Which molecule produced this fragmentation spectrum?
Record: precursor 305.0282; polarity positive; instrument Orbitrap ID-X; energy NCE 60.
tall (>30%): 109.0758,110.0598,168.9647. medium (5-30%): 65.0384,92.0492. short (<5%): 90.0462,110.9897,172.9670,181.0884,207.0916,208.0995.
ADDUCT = [M+H]+
NEUTRAL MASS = 304.0211
PRECURSOR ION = C14H14BrN2O+
FRAGMENTS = 168.9647 C7H6Br+, 109.0758 C6H9N2+, 92.0492 C6H6N+
FORMULA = C14H13BrN2O
RDBE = 9
GROUPS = amide; benzene ring; pyridine; aryl bromide
SMILES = Cc1cccc(NC(=O)Cc2ccc(Br)cc2)n1
